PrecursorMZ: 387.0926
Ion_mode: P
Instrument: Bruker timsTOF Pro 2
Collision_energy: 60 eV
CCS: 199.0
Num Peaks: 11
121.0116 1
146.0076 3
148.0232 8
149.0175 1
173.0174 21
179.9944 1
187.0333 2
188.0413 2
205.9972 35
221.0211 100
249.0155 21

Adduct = [M+Na]+
Neutral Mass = 364.1028
Candidate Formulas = C16H17F5N2S (+0.3 ppm), C10H19F3N4O5S (+1.5 ppm), C16H20N4O2S2 (+1.7 ppm), C24H13FN2O (+6.0 ppm), C8H19ClF2N8O2S (+7.0 ppm); 130 CHNOPSFCl formulas within 10 ppm
Formula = C16H20N4O2S2
Precursor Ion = C16H20N4NaO2S2+
Fragments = 249.0155 C11H9N2OS2+, 221.0211 C10H9N2S2+
Smiles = O=C(NC(=O)CSc1ncnc2sc3c(c12)CCC3)NC(C)(C)C
